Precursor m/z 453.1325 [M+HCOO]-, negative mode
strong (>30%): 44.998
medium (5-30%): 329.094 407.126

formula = C21H25ClO6
fragments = 407.126 C21H24ClO6-; 329.094 C19H18ClO3-
neutral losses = CH2O2 (formic acid from the adduct) to 407.126
smiles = CCOc1ccc(Cc2cc(C3OC(CO)C(O)C(O)C3O)ccc2Cl)cc1
name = Dapagliflozin
instrument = Orbitrap ID-X
collision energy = NCE 20%
